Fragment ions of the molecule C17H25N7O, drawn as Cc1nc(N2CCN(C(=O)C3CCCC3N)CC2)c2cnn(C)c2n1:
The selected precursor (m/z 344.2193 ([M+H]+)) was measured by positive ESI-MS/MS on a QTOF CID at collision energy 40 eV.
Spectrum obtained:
strong (>30%): 190.109 233.152
medium (5-30%): 84.082 112.077 164.094 216.126
weak (<5%): 69.071 94.067 95.050 138.092 147.067 259.131
